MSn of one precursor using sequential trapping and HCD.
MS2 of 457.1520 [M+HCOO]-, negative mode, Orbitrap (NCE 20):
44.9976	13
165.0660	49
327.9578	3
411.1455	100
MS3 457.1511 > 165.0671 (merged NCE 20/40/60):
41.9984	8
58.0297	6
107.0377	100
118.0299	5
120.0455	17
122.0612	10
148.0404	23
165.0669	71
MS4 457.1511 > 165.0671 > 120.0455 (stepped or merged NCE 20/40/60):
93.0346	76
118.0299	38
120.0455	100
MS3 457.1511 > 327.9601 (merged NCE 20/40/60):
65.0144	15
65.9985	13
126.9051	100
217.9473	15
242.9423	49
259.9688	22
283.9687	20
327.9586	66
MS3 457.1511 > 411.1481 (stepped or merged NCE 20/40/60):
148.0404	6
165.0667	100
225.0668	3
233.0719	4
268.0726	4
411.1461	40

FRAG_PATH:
C25H21N4O5- -(C17H12N2O3)-> C8H9N2O2- -(CH3NO)-> C7H6NO-
C25H21N4O5- -(CH2O2)-> C24H19N4O3-
Identify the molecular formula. C24H20N4O3. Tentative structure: O=C(CN1C(=O)c2cccnc2Oc2ccccc21)NCCc1c[nH]c2ccccc12.
